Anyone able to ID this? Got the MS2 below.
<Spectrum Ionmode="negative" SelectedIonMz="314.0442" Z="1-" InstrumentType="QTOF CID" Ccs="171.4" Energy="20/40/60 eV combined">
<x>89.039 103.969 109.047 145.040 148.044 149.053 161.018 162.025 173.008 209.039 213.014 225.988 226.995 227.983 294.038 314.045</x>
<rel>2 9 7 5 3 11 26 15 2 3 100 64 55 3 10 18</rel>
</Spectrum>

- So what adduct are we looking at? [M-H]-
- Elemental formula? C12H14FN3O2S2
- Report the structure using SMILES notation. Cc1ccc(S(=O)(=O)Nc2nnc(C(C)C)s2)c(F)c1
